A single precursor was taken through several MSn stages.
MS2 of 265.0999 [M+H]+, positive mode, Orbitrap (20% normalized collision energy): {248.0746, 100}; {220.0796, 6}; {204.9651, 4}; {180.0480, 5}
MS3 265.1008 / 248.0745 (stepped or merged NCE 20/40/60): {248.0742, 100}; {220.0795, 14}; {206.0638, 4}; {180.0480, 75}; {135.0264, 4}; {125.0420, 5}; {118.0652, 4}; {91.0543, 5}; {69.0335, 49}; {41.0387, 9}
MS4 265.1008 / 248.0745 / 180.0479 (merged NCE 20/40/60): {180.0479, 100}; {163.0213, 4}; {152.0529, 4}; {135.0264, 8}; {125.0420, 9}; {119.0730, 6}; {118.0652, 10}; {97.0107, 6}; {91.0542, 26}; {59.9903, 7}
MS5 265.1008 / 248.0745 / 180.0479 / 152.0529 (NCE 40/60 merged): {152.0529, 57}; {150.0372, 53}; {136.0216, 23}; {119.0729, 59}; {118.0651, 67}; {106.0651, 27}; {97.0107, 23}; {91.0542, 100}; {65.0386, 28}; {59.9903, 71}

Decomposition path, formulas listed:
C13H17N2O2S+, minus H3N gives C13H14NO2S+, minus C4H4O gives C9H10NOS+, minus CO gives C8H10NS+
Formula: C13H16N2O2S
Smiles: NC(=O)c1c(NC(=O)C2CC2)sc2c1CCCC2
